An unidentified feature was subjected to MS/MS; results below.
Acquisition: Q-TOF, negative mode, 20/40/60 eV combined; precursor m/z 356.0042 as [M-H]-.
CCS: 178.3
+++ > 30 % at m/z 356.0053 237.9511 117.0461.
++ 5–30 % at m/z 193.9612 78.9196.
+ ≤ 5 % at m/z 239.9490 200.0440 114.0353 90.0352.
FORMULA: C16H12BrN3O2
NAME: 2-[(3-bromophenyl)formamido]-N-(3-cyanophenyl)acetamide
SMILES: c1(C(=O)NCC(=O)Nc2cccc(C#N)c2)cccc(Br)c1
